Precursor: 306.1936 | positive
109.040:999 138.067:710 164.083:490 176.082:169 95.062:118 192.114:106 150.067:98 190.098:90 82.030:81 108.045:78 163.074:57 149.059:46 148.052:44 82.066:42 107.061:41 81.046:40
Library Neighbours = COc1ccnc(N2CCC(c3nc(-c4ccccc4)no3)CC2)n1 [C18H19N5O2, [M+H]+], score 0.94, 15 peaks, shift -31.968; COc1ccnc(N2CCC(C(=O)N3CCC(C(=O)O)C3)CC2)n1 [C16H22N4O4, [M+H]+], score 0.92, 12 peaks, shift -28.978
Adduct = [M+H]+
Formula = C15H23N5O2
Fragments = 176.082 C9H10N3O+, 164.083 C8H10N3O+, 138.067 C6H8N3O+, 109.040 C5H5N2O+, 95.062 C5H7N2+
Groups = amide; methoxy; primary amine; piperidine; pyrrolidine; pyrimidine
Smiles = COc1ccnc(N2CCC(C(=O)N3CCC(N)C3)CC2)n1
Instrument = Bruker timsTOF Pro 2
Collision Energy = 60 eV
Ccs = 171.7
